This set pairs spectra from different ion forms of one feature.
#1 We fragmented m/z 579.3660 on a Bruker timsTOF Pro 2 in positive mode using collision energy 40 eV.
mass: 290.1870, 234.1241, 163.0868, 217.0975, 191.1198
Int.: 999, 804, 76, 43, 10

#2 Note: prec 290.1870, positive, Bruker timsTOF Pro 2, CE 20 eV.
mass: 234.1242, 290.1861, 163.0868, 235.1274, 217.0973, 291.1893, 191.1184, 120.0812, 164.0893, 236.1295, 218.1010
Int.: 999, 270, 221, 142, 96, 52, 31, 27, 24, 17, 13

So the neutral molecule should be 289.1794 from 579.3660 as [2M+H]+; 289.1797 from 290.1870 as [M+H]+.
1. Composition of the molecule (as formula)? C16H23N3O2
2. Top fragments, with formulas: from the [M+H]+ precursor, 234.1242 C12H16N3O2+; 217.0973 C12H13N2O2+; 191.1184 C11H15N2O+; 163.0868 C9H11N2O+
3. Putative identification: N-tert-butyl-4-[(1-methyl-2-oxopyrrolidin-3-yl)amino]benzamide
4. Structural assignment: CN1CCC(Nc2ccc(C(=O)NC(C)(C)C)cc2)C1=O
